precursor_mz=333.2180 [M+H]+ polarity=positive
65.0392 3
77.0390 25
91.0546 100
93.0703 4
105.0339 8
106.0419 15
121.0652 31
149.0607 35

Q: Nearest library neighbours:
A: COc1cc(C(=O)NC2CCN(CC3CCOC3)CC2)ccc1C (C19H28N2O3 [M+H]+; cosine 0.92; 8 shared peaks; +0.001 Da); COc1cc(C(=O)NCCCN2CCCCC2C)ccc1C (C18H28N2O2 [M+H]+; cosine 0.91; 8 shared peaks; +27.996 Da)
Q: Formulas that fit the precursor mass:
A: C19H28N2O3 (+2.2 ppm), C18H33ClO3 (-3.3 ppm), C16H32N2O3S (-7.9 ppm), C24H28O (-9.9 ppm); 19 CHNOPSFCl formulas within 10 ppm
Q: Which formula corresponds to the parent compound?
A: C19H28N2O3
Q: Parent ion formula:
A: C19H29N2O3+
Q: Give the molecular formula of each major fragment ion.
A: 149.0607 C9H9O2+, 121.0652 C8H9O+, 91.0546 C7H7+
Q: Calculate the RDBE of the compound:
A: 7
Q: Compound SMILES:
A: COc1cc(C(=O)N2CCN(CCC3CCCO3)CC2)ccc1C
Q: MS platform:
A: Bruker timsTOF Pro 2
Q: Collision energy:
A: 60 eV
Q: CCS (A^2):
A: 189.6
